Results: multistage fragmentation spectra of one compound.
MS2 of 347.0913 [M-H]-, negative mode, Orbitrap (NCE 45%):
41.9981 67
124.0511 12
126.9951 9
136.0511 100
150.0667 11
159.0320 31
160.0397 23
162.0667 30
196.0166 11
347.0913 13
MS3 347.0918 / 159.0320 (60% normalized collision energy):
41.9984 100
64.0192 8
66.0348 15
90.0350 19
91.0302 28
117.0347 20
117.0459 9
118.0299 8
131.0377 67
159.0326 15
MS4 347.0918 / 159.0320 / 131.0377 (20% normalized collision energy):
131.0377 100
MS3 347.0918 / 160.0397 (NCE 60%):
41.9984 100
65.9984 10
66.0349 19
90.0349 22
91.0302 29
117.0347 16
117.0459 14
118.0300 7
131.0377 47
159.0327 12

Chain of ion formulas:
C16H16ClN4O3-, minus C7H10ClN3O gives C9H6NO2-
Question: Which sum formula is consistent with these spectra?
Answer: C16H17ClN4O3
Question: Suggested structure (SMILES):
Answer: COc1cc(N2CCN(C(=O)c3cc(O)ccc3Cl)CC2)ncn1
